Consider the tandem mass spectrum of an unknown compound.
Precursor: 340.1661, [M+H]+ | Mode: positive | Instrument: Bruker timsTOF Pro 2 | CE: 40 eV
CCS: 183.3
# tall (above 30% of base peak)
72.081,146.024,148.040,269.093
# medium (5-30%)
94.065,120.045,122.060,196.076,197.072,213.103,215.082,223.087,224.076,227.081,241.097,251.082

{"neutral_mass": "339.1583", "formula": "C19H21N3O3", "rdbe": "11", "groups": "amide, benzene ring, pyrrolidine", "smiles": "c1(C(=O)N2CCCC2)ccccc1NC(=O)c1noc2c1CCCC2"}
